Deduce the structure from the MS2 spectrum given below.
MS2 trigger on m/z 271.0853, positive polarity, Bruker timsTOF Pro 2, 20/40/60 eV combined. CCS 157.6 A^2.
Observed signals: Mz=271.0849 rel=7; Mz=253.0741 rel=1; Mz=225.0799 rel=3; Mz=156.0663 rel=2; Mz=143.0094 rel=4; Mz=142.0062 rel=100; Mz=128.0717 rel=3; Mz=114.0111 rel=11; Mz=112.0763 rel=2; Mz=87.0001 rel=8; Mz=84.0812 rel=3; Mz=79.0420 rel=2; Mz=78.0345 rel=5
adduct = [M+H]+
neutral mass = 270.0771
fragments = 225.0799 C11H14ClN2O+; 142.0062 C6H5ClNO+; 114.0111 C5H5ClN+; 84.0812 C5H10N+; 78.0345 C5H4N+
formula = C12H15ClN2O3
smiles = Cn1cc(Cl)cc1C(=O)N1CCC(C)(C(=O)O)C1
